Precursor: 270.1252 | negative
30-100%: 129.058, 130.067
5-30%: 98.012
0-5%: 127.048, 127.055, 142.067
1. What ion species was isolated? [M-H]-
2. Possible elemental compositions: C15H17N3O2 (+1.5 ppm), C13H22NO3P (-4.6 ppm), C11H23ClFNO3 (-9.5 ppm); 19 CHNOPSFCl formulas within 10 ppm
3. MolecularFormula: C15H17N3O2
4. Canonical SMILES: CCC1NC(=O)N(CCc2cc3ccccc3[nH]2)C1=O
5. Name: (5S)-5-ethyl-3-[2-(1H-indol-2-yl)ethyl]imidazolidine-2,4-dione
6. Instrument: Bruker timsTOF Pro 2
7. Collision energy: 60 eV
8. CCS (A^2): 164.8
